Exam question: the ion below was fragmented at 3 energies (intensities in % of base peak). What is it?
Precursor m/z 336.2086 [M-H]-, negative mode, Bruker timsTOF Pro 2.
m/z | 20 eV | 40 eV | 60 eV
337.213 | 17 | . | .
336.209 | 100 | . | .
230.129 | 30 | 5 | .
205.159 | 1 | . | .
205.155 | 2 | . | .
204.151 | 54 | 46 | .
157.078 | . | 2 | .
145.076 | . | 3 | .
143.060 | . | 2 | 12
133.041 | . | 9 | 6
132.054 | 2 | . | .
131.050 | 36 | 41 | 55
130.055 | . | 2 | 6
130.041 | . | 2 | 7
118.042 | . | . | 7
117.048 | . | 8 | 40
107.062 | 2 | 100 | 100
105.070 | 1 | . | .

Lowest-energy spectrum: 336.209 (C21H26N3O-) on top. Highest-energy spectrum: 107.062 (C6H7N2-) on top.
{"formula": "C21H27N3O", "smiles": "Cc1ccc(CC(=O)Nc2ccccc2NC2CCN(C)CC2)cc1"}
